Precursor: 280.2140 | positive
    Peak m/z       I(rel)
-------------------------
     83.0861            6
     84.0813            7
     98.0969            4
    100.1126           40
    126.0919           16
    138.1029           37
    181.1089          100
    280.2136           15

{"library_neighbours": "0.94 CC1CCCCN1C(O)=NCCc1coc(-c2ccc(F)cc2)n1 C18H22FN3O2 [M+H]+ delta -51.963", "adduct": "[M+H]+", "candidate_formulas": "C11H26FN5O2 (-1.2 ppm), C14H25N5O (+2.9 ppm), C12H30N3O2P (-3.0 ppm), C13H30ClN3O (-3.6 ppm), C11H29N5OS (-9.2 ppm); 6 CHNOPSFCl formulas within 10 ppm", "formula": "C14H25N5O", "fragments": "181.1089 C8H13N4O+, 138.1029 C7H12N3+, 100.1126 C6H14N+", "groups": "urea, piperidine", "smiles": "CC1CCCN(C(=O)NCc2n[nH]c(C(C)(C)C)n2)C1", "instrument": "Bruker timsTOF Pro 2", "collision_energy": "stepped 20/40/60 eV", "ccs": "172.3"}
